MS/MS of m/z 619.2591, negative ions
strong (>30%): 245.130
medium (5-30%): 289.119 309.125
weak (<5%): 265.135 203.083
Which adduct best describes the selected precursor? [2M-H]-
How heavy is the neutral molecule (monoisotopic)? 310.1329
Composition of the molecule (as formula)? C15H19FN2O4
What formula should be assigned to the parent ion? C30H37F2N4O8-
Identify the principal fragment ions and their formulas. 289.119 C15H17N2O4-
Any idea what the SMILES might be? CC(C)Oc1ccc(C(=O)N2CC(F)CC2CC(=O)O)cn1
Instrument: Bruker timsTOF Pro 2
CE: 40 eV
Collision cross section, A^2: 252.6
